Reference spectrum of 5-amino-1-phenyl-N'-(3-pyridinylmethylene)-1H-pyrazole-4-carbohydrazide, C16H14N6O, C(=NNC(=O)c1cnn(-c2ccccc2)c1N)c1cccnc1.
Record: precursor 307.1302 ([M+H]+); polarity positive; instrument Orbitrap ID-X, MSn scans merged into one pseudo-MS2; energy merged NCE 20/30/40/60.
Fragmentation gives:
95.049[13.2]
105.045[17.5]
114.034[13.1]
119.060[14.2]
122.071[19.7]
131.060[17.7]
186.066[100.0]
307.130[22.4]
